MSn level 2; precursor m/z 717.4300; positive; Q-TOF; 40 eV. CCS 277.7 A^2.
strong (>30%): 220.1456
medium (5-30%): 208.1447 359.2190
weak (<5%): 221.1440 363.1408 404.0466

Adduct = [2M+H]+
Formula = C18H26N6O2
Fragments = 359.2190 C18H27N6O2+, 220.1456 C12H18N3O+, 208.1447 C11H18N3O+
Smiles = CCN1C(=O)CCC(CNC(=O)c2n[nH]c(C)c2C)C1c1cnn(C)c1
